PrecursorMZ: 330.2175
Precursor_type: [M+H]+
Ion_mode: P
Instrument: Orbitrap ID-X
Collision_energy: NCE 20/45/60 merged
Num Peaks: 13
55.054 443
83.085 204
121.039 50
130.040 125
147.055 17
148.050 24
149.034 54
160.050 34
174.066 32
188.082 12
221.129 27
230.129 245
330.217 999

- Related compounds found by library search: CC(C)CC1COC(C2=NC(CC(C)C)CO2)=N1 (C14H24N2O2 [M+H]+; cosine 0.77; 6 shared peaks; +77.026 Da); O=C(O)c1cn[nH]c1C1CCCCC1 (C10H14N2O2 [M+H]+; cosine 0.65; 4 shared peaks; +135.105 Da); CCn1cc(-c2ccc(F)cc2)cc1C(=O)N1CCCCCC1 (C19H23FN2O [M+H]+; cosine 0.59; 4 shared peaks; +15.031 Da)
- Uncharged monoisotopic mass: 329.2103
- Candidate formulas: C19H27N3O2 (-0.3 ppm), C9H25F2N9O2 (+0.9 ppm), C16H31ClF3N (+1.6 ppm), C14H30F3N3S (-3.1 ppm); 11 CHNOPSFCl formulas within 5 ppm
- Which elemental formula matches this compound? C19H27N3O2
- Identify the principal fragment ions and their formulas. 230.129 C13H16N3O+; 130.040 C7H4N3+; 121.039 C6H5N2O+; 83.085 C6H11+; 55.054 C4H7+
- rdbe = 8
- Structure, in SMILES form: CC(C)CC1COC(c2cccc(C3=NC(CC(C)C)CO3)n2)=N1
- Exam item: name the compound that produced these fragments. 2,6-Bis((R)-4-isobutyl-4,5-dihydrooxazol-2-yl)pyridine
